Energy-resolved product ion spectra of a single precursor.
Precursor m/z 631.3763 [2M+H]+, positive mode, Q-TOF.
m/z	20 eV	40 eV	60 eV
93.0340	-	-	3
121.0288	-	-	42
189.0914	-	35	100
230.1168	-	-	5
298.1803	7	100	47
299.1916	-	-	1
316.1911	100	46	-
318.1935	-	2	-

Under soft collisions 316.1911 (C19H26NO3+) leads; under hard collisions 189.0914 (C12H13O2+) leads.
Q: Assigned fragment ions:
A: 316.1911 C19H26NO3+, 298.1803 C19H24NO2+, 189.0914 C12H13O2+, 121.0288 C7H5O2+
Q: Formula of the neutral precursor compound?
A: C19H25NO3
Q: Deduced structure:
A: N1(C(=O)c2cccc(OC3CCCC3)c2)CCC(O)(C2CC2)C1
